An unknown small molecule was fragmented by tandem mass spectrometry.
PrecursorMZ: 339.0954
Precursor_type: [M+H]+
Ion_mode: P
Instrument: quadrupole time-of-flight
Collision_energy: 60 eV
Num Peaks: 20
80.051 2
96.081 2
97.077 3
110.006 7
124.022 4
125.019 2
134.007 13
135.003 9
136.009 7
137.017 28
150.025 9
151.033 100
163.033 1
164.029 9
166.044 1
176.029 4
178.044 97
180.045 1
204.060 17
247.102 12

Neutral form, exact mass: 338.0871. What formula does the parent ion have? C14H19N4O2S2+. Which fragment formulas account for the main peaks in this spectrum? 178.044 C8H8N3S+; 151.033 C7H7N2S+; 137.017 C6H5N2S+. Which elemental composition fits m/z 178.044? C8H8N3S+. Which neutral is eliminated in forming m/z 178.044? C6H11NO2S. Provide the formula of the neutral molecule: C14H18N4O2S2. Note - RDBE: 8. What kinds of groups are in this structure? tertiary amine; aniline nitrogen; piperazine; thiophene; pyrimidine. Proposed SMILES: O=S1(=O)CCC(N2CCN(c3ncnc4ccsc34)CC2)C1.
